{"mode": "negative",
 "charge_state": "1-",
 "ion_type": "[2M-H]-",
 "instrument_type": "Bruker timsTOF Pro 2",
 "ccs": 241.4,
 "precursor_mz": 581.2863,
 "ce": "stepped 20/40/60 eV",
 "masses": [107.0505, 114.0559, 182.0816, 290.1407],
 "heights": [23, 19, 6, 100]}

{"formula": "C16H21NO4", "fragments": "290.1407 C16H20NO4-; 114.0559 C5H8NO2-; 107.0505 C7H7O-", "smiles": "Cc1ccccc1OCCCC(=O)N1CCC(C(=O)O)C1"}
